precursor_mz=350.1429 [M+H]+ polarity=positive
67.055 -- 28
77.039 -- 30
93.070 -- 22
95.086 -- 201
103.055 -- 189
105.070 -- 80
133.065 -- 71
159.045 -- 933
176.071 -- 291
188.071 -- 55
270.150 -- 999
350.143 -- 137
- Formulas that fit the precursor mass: C13H18F3N5O3 (-1.6 ppm), C12H22F3NO7 (+2.3 ppm), C18H23NO4S (+2.4 ppm), C11H17F6N5O (+5.4 ppm); 65 CHNOPSFCl formulas within 10 ppm
- Top-ranked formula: C18H23NO4S
- Assign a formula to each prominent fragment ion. 270.150 C17H20NO2+; 176.071 C10H10NO2+; 159.045 C10H7O2+; 103.055 C8H7+; 95.086 C7H11+
- Functional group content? amide; sulfone; benzene ring; furan
- Structure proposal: S(C)(=O)(=O)C1(CNC(=O)c2cc3c(C)cccc3o2)CCCCC1
- Instrument: Bruker timsTOF Pro 2
- Which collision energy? 20/40/60 eV combined
- Collision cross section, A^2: 182.5
